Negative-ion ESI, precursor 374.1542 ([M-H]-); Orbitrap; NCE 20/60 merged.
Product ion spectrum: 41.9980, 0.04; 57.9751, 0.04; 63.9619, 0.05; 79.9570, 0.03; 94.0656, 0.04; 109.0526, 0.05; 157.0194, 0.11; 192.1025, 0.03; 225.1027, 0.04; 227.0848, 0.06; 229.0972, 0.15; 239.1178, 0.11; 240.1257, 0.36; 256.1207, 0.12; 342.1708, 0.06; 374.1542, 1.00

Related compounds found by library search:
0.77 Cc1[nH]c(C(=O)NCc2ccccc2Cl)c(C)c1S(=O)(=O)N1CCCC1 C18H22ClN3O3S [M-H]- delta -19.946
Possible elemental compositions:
C19H25N3O3S (-0.5 ppm), C11H27ClFN7O2S (-1.3 ppm), C27H21NO (-2.2 ppm), C13H26N7O2PS (+2.3 ppm); 42 CHNOPSFCl formulas within 5 ppm
What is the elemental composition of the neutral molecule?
C19H25N3O3S
Molecular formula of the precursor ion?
C19H24N3O3S-
Peak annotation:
240.1257 C15H16N2O-, 239.1178 C15H15N2O-, 157.0194 C6H7NO2S-
Any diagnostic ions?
41.9980 = cyanate
Substructures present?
amide; sulfonamide; benzene ring; pyrrolidine
Which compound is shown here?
N-(2,3-DIMETHYLPHENYL)-3,5-DIMETHYL-4-(PYRROLIDINE-1-SULFONYL)-1H-PYRROLE-2-CARBOXAMIDE
Which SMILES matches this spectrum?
Cc1cccc(NC(=O)c2[nH]c(C)c(S(=O)(=O)N3CCCC3)c2C)c1C
